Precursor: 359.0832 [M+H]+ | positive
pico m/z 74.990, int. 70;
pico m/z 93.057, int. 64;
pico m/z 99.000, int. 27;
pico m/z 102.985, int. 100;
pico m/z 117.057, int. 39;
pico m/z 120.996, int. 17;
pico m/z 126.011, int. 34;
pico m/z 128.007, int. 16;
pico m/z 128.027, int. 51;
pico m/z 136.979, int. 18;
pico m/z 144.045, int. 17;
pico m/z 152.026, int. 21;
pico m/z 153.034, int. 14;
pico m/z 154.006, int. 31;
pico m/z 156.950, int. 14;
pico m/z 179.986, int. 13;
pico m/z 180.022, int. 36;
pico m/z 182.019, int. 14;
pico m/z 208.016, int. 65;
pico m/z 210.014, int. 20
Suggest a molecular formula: C15H19ClN2O4S. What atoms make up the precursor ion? C15H20ClN2O4S+. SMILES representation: NC(=O)c1cc(NC(=O)CCS(=O)(=O)C2CCCC2)ccc1Cl. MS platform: Bruker timsTOF Pro 2. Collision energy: 60 eV. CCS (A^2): 176.9.
